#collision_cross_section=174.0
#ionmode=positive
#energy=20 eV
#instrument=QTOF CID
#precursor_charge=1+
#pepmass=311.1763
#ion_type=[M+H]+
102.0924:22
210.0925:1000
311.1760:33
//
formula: C19H22N2O2
fragments: 210.0925 C14H12NO+
smiles: C1(CO)CCN(C(=O)c2ccccc2Nc2ccc(C)cc2)C1
